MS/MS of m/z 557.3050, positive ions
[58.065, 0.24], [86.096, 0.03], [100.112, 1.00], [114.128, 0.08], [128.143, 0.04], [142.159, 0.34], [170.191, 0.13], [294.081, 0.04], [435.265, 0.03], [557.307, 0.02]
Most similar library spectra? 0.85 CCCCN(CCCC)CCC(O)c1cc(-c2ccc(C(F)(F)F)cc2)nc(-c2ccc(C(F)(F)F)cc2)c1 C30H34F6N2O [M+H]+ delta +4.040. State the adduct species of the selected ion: [M+H]+. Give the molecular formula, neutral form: C31H44N2O5S. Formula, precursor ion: C31H45N2O5S+. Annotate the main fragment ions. 170.191 C11H24N+, 142.159 C9H20N+, 100.112 C6H14N+. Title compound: Dronedarone. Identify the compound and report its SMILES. c1cc2oc(CCCC)c(C(=O)c3ccc(OCCCN(CCCC)CCCC)cc3)c2cc1NS(C)(=O)=O. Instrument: Orbitrap ID-X. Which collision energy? 45% (normalized).
